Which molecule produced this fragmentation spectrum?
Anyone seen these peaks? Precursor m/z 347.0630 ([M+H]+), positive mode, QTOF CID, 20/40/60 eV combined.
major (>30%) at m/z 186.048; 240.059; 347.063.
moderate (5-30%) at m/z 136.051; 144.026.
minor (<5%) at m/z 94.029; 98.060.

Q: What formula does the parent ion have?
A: C12H13F2N4O4S+
Q: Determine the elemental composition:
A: C12H12F2N4O4S
Q: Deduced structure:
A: n1oc(C2CCN(C)S2(=O)=O)nc1-c1ccc(OC(F)F)cn1
Q: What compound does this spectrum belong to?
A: 5-{3-[5-(difluoromethoxy)pyridin-2-yl]-1,2,4-oxadiazol-5-yl}-2-methyl-1lambda6,2-thiazolidine-1,1-dione
